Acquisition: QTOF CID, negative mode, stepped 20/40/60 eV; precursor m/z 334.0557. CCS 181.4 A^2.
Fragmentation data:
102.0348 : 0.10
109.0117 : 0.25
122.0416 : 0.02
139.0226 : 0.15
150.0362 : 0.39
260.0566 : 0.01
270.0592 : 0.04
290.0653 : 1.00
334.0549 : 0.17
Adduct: [M-H]-. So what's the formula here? C16H14FNO4S. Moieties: carboxylic acid, amide, benzene ring, thiophene, aryl fluoride. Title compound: 2-(2-fluoro-4-{4H,6H,7H-thieno[3,2-c]pyran-2-amido}phenyl)acetic acid. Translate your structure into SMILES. O=C(O)Cc1ccc(NC(=O)c2cc3c(s2)CCOC3)cc1F.
